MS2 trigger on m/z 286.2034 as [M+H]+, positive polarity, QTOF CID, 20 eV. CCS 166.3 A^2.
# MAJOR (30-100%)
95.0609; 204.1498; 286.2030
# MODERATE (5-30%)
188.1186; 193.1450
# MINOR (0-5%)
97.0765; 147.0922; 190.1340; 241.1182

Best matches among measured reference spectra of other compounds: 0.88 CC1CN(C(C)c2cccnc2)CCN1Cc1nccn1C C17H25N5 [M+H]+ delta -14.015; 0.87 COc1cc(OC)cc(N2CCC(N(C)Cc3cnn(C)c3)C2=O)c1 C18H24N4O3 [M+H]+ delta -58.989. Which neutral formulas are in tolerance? C16H23N5 (+2.7 ppm), C15H27NO4 (+7.4 ppm), C13H27N5S (-9.1 ppm); 6 CHNOPSFCl formulas within 10 ppm. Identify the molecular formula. C16H23N5. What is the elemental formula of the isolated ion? C16H24N5+. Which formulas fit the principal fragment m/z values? 204.1498 C12H18N3+; 188.1186 C11H14N3+; 95.0609 C5H7N2+. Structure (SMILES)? c1ccncc1CN1CCN(Cc2nccn2C)C(C)C1.
